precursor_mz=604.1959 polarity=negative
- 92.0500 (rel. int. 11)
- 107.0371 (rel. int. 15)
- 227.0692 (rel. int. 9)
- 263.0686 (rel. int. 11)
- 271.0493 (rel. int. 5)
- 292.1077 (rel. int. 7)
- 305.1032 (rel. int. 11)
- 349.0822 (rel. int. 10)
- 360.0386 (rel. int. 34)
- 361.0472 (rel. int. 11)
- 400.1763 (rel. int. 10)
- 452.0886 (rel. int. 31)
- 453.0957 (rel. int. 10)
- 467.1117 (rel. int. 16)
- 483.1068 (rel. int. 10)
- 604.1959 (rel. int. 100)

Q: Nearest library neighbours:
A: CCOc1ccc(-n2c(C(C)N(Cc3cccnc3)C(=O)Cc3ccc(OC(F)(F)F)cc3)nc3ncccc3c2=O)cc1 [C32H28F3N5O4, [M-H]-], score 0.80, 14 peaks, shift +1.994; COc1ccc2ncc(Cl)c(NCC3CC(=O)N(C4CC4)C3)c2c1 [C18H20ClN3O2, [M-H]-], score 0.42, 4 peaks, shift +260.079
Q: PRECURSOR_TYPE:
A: [M-H]-
Q: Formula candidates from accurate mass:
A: C24H35Cl2F2N9OS (+0.2 ppm), C37H30ClF2N3O (-2.3 ppm), C32H27F4N5O3 (-3.0 ppm), C20H39F3NO14P (-4.7 ppm); 339 CHNOPSFCl formulas within 5 ppm
Q: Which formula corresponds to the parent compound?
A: C32H27F4N5O3
Q: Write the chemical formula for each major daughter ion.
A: 271.0493 C15H6F3N2-, 92.0500 C6H6N-
Q: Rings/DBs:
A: 20
Q: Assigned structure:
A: c1(CC(=O)N(Cc2cccnc2)C(C)c2nc3ncccc3c(=O)n2-c2ccc(OCC)cc2)ccc(F)c(C(F)(F)F)c1
Q: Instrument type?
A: Orbitrap ID-X
Q: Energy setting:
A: merged NCE 20/45/60
